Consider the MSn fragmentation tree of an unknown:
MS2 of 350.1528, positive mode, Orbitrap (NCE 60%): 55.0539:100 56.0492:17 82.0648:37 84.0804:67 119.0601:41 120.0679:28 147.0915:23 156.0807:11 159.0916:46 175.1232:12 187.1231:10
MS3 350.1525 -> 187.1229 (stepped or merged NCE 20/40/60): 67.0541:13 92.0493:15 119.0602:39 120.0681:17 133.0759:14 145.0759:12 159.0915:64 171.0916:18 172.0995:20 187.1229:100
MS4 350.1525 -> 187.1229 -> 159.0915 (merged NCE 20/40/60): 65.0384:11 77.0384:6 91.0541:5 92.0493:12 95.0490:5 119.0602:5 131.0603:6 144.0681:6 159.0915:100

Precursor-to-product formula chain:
C17H24N3O3S+ -(C5H9NO3S)-> C12H15N2+ -(C2H4)-> C10H11N2+
1. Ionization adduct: [M+H]+
2. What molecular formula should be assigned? C17H23N3O3S
3. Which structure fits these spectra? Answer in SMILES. CN1c2ccccc2N(C2CCN(C(=O)C3CCC3)CC2)S1(=O)=O
